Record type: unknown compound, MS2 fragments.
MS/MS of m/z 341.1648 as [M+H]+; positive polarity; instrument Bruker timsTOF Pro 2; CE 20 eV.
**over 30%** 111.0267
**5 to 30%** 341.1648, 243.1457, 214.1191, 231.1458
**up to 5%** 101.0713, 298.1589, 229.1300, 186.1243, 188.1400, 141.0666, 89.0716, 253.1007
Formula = C15H24N4O3S
Name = 2-{[(carbamoylmethyl)(methyl)amino]methyl}-N-[(3-methylthiophen-2-yl)methyl]morpholine-4-carboxamide
Smiles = Cc1ccsc1CNC(=O)N1CCOC(CN(C)CC(N)=O)C1
